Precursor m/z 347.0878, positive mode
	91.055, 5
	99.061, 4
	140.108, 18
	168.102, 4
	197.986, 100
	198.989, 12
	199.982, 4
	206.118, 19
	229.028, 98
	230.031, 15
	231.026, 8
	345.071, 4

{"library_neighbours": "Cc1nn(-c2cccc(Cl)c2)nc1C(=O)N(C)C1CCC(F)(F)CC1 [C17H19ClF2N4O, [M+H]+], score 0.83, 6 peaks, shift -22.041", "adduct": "[M+H]+", "formula": "C14H16F2N2O4S", "rdbe": "7", "groups": "sulfonamide, benzene ring", "smiles": "CN(C1CCC(F)(F)CC1)S(=O)(=O)c1ccc2[nH]c(=O)oc2c1", "name": "N-(4,4-difluorocyclohexyl)-N-methyl-2-oxo-2,3-dihydro-1,3-benzoxazole-6-sulfonamide", "instrument": "Bruker timsTOF Pro 2", "collision_energy": "20 eV", "ccs": "176.5"}
